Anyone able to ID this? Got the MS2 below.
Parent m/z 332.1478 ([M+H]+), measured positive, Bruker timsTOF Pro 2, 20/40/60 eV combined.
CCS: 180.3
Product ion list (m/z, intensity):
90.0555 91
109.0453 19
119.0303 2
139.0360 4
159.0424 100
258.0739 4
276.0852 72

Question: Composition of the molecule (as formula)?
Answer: C16H20F3NO3
Question: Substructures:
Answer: ester, amide, benzene ring, trifluoromethyl
Question: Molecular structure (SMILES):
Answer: CN(CC(=O)OC(C)(C)C)C(=O)Cc1ccc(C(F)(F)F)cc1
